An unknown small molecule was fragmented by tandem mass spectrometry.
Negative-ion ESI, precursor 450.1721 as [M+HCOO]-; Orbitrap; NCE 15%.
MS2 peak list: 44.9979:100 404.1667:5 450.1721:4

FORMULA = C22H25F2NO4
SMILES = OC(CNCC(O)C1CCc2cc(F)ccc2O1)C1CCc2cc(F)ccc2O1
NAME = Levonebivolol
